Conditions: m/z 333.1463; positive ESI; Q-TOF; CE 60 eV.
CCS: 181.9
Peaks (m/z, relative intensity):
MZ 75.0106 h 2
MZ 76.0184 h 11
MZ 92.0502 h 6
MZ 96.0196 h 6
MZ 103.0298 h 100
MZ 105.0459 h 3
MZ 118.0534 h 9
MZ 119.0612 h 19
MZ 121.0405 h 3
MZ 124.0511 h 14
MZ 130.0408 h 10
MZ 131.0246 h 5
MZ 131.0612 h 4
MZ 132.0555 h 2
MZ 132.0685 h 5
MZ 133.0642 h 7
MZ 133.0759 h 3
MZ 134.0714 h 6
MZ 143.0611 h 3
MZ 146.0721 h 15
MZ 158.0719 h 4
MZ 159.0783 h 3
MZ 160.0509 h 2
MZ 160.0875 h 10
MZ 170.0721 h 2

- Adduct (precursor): [M+H]+
- Which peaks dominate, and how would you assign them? 160.0875 C9H10N3+; 146.0721 C8H8N3+; 134.0714 C7H8N3+; 130.0408 C7H4N3+; 119.0612 C7H7N2+; 118.0534 C7H6N2+; 103.0298 C6H3N2+; 76.0184 C5H2N+
- Based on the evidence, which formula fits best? C18H16N6O
- What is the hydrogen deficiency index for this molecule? 14
- Enter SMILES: N#Cc1ccc(C(=O)N2CCN(c3nc4ccccc4[nH]3)CC2)nc1
